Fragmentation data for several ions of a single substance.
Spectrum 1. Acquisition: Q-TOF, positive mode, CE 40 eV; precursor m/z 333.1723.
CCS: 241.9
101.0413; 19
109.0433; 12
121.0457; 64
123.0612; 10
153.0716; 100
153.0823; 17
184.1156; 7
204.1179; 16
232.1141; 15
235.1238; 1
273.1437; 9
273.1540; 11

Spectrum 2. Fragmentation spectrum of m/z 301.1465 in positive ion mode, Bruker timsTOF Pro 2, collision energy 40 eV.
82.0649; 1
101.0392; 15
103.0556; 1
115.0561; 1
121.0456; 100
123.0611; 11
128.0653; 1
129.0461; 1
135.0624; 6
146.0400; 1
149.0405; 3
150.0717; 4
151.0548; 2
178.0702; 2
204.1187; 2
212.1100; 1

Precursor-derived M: 332.1650 from 333.1723 as [M+H]+, 332.1654 from 301.1465 as [M+H-CH3OH]+.
Q: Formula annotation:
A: C17H21FN4O2
Q: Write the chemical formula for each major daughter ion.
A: from the [M+H-CH3OH]+ precursor, 150.0717 C9H9FN+, 135.0624 C9H8F+, 123.0611 C8H8F+, 121.0456 C8H6F+
Q: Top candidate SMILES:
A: N1(C(=O)C(C)(OC)c2ccccc2F)CCC(n2cncn2)CC1
